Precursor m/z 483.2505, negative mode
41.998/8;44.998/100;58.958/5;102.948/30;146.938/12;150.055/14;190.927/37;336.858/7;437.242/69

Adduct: [M+HCOO]-
Formula: C26H34N2O4
Fragments: 437.242 C26H33N2O4-; 41.998 CNO-
Diagnostic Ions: 41.998 = cyanate
Name: 4-methoxy-N-(3-{[(4-methoxybenzoyl)amino]methyl}-3,5,5-trimethylcyclohexyl)benzamide
Smiles: COc1ccc(C(=O)NCC2(C)CC(NC(=O)c3ccc(OC)cc3)CC(C)(C)C2)cc1
Instrument: Orbitrap ID-X
Collision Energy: NCE 15/20/60 merged
